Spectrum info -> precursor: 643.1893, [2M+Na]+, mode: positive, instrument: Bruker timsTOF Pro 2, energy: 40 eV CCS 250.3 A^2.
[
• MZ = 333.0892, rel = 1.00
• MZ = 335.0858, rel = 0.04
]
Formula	C14H16ClFN4O
